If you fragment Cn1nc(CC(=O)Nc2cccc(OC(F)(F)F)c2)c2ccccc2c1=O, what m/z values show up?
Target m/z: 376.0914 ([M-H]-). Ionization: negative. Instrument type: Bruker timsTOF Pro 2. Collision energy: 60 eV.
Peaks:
102.035: 1.00
158.048: 0.82
171.057: 0.25
173.073: 0.11
84.990: 0.07
156.032: 0.06
117.032: 0.06
144.044: 0.05
184.030: 0.05
159.056: 0.04
128.027: 0.04
172.064: 0.02
143.062: 0.02
